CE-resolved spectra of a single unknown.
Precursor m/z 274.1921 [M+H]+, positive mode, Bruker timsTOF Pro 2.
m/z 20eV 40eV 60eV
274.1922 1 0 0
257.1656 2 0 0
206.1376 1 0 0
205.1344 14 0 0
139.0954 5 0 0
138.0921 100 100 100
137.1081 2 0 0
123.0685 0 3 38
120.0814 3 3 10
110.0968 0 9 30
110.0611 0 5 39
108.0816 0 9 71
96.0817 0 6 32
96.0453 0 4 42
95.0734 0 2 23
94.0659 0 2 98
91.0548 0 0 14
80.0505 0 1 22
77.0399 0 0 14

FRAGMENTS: 205.1344 C12H17N2O+, 138.0921 C8H12NO+, 123.0685 C7H9NO+, 120.0814 C8H10N+, 110.0968 C7H12N+, 110.0611 C6H8NO+, 108.0816 C7H10N+, 96.0817 C6H10N+
FORMULA: C16H23N3O
SMILES: CC(C)c1nc(C)c(CN2CCCC2c2ccc[nH]2)o1
NAME: 4-methyl-2-(propan-2-yl)-5-{[2-(1H-pyrrol-2-yl)pyrrolidin-1-yl]methyl}-1,3-oxazole
